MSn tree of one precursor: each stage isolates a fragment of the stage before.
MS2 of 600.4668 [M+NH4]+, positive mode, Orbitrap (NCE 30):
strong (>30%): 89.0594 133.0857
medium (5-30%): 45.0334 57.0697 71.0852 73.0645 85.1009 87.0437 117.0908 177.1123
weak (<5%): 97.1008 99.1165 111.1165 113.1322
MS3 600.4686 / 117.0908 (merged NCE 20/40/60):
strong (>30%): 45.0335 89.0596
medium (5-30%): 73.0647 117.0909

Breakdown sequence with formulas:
C30H66NO10+, minus C24H53NO8 gives C6H13O2+
formula	C30H62O10
class	Organic oxygen compounds > Organooxygen compounds > Ethers
smiles	CCCCCCCCCCCCOCCOCCOCCOCCOCCOCCOCCOCCOCCO
name	Polidocanol
